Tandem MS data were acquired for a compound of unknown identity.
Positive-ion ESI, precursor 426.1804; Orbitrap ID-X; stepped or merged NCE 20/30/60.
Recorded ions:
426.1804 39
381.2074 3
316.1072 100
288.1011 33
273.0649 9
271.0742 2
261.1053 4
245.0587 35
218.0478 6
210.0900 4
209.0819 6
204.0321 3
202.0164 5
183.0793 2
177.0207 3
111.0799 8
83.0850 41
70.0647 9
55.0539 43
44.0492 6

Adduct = [M+H]+
Neutral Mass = 425.1731
Precursor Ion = C21H25ClN7O+
Fragments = 316.1072 C14H15ClN7+; 83.0850 C6H11+; 55.0539 C4H7+
Formula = C21H24ClN7O
Rdbe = 13
Groups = amide; aniline nitrogen; benzene ring; piperazine; pyrimidine; aryl chloride
Smiles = c1(Cl)ccc(-n2nnc3c(N4CCN(C(=O)CC5CCCC5)CC4)ncnc32)cc1
